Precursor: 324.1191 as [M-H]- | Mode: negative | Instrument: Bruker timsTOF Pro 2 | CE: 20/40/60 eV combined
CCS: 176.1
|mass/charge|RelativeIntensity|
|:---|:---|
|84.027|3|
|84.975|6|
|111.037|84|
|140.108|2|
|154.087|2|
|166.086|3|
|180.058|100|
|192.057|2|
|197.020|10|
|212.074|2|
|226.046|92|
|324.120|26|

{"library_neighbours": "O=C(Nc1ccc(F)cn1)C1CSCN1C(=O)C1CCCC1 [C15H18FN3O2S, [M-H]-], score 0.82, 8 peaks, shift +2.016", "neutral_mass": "325.1260", "candidate_formulas": "C15H20FN3O2S (+1.1 ppm), C8H20F4N5O2P (-8.3 ppm), C13H19F4N3S (+8.6 ppm), C11H16FN9S (+9.3 ppm); 45 CHNOPSFCl formulas within 10 ppm", "formula": "C15H20FN3O2S", "fragments": "226.046 C9H9FN3OS-; 197.020 C8H6FN2OS-; 180.058 C8H7FN3O-; 111.037 C5H4FN2-; 84.975 C3HOS-", "smiles": "CC(C)(C)CC(=O)N1CSCC1C(=O)Nc1ccc(F)cn1", "name": "3-(3,3-dimethylbutanoyl)-N-(5-fluoropyridin-2-yl)-1,3-thiazolidine-4-carboxamide"}
